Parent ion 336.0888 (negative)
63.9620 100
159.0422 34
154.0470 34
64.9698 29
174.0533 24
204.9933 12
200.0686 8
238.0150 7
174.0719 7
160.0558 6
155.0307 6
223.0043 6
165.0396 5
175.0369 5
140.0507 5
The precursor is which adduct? [M-H]-
Formula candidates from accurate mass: C12H12F5N5O (-0.4 ppm), C14H18F3NO3S (+0.4 ppm), C12H13ClFN9 (-1.7 ppm), C14H16ClF4N3 (-2.4 ppm); 37 CHNOPSFCl formulas within 5 ppm
Neutral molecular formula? C14H18F3NO3S
Write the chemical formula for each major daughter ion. 238.0150 C8H7F3NO2S-; 223.0043 C8H6F3O2S-; 159.0422 C8H6F3-; 64.9698 HO2S-; 63.9620 O2S-
Structure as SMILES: Cc1cc(C(F)(F)F)ccc1S(=O)(=O)NC1CCCOCC1
Instrument: Orbitrap ID-X
Which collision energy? NCE 60
